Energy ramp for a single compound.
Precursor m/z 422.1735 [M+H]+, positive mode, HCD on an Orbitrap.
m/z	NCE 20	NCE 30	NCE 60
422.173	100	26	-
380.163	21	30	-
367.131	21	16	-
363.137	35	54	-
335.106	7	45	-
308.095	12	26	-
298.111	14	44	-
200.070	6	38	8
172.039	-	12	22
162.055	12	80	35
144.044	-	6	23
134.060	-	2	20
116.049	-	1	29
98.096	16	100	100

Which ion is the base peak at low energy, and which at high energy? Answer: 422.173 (C20H28N3O5S+) and 98.096 (C6H12N+), respectively.
Formula	C20H27N3O5S
Smiles	CCc1noc(NC(C)=O)c1-c1ccc(OC)c(S(=O)(=O)N2CCC(C)CC2)c1
Name	N-(3-ETHYL-4-{4-METHOXY-3-[(4-METHYLPIPERIDIN-1-YL)SULFONYL]PHENYL}-1,2-OXAZOL-5-YL)ACETAMIDE
